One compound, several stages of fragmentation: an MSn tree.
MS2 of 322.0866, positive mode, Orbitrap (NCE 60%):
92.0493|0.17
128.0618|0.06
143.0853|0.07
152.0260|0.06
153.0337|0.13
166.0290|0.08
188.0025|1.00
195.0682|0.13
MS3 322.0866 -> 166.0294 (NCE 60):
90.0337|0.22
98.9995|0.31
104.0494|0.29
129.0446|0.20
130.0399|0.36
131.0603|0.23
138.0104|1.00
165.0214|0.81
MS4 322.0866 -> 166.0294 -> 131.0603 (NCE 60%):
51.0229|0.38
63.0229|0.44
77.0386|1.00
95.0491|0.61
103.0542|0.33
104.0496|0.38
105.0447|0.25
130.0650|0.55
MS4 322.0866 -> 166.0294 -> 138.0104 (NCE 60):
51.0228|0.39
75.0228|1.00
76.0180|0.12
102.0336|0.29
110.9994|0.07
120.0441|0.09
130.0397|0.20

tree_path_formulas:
C16H18Cl2N3+ -(C8H11ClN)-> C8H7ClN2+ -(Cl)-> C8H7N2+
C16H18Cl2N3+ -(C8H11ClN)-> C8H7ClN2+ -(CH2N)-> C7H5ClN+
Adduct	[M+H]+
Formula	C16H17Cl2N3
Smiles	c1ccc(Cl)c(Cl)c1N1CCN(Cc2ccncc2)CC1
